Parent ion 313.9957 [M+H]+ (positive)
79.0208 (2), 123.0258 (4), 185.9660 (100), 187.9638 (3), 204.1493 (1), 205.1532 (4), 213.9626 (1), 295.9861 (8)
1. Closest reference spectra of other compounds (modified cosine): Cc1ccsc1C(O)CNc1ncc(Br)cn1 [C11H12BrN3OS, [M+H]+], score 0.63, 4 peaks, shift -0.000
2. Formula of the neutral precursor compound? C11H12BrN3OS
3. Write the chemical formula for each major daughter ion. 295.9861 C11H11BrN3S+; 185.9660 C5H5BrN3+; 123.0258 C7H7S+
4. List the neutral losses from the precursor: H2O (water) to 295.9861
5. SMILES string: OC(CCNc1ncc(Br)cn1)c1ccsc1
6. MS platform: Orbitrap ID-X
7. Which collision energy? NCE 20
